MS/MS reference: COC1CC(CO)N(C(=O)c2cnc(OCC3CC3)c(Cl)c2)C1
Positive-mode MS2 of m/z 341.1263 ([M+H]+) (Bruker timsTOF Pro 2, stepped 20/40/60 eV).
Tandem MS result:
S >30%:
210.032; 155.985; 114.092
M 5-30%:
341.127; 287.080; 269.069; 127.990; 82.065; 72.984
Collision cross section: 185.8
